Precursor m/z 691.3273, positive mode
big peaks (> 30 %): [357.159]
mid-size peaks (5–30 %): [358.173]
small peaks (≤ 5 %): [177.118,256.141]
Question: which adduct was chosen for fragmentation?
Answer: [2M+Na]+
Question: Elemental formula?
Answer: C18H23FN2O3
Question: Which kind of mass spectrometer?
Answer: Bruker timsTOF Pro 2
Question: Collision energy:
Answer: 40 eV
Question: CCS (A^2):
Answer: 243.3
